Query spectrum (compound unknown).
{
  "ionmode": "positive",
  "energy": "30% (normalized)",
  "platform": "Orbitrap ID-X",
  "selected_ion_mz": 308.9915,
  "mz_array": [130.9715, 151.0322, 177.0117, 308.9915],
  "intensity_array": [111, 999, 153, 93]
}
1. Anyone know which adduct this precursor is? [M+H]+
2. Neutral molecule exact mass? 307.9845
3. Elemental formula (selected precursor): C13H10ClN2OS2+
4. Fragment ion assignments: 177.0117 C8H5N2OS+; 151.0322 C7H7N2S+; 130.9715 C5H4ClS+
5. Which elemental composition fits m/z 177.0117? C8H5N2OS+
6. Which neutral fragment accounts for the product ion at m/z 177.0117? C5H5ClS
7. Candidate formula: C13H9ClN2OS2
8. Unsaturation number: 10
9. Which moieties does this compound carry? amide; benzene ring; thiophene; thiazole; aryl chloride
10. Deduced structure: O=C(Cc1ccc(Cl)s1)Nc1nc2ccccc2s1
